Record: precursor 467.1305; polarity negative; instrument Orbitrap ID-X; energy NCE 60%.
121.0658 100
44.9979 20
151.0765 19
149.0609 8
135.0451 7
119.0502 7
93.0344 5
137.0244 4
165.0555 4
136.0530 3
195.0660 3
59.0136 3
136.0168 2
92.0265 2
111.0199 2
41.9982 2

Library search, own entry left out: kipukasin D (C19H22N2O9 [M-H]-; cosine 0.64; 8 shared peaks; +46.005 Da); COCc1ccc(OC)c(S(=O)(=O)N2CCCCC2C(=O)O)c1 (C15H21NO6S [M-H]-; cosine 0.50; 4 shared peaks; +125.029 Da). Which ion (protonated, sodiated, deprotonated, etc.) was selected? [M+HCOO]-. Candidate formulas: C19H22N2O9 (-0.6 ppm), C19H28ClFO5S (-1.7 ppm), C14H22F4N2O8 (+2.5 ppm), C20H23F5O2S (-3.8 ppm), C17H27O10P (-4.5 ppm); 112 CHNOPSFCl formulas within 5 ppm. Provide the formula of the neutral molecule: C19H22N2O9. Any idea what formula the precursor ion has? C20H23N2O11-. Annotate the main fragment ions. 165.0555 C9H9O3-; 151.0765 C9H11O2-; 149.0609 C9H9O2-; 135.0451 C8H7O2-; 121.0658 C8H9O-; 119.0502 C8H7O-; 44.9979 CHO2-. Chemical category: Pyrimidine nucleosides. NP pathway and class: Carbohydrates / Nucleosides. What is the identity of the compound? kipukasin E. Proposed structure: COc1cc(C)c(C(=O)OC2C(O)C(CO)OC2n2ccc(=O)[nH]c2=O)c(OC)c1.
